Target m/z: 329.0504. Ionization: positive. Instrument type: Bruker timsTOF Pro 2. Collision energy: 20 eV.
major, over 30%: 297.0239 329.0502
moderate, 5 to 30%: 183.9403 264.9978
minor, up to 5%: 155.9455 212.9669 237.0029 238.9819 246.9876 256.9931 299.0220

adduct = [M+H]+
formula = C13H17BrN2O3
name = 3-bromo-2-[(2S,4R)-4-methoxy-2-(methoxymethyl)pyrrolidine-1-carbonyl]pyridine
smiles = COCC1CC(OC)CN1C(=O)c1ncccc1Br
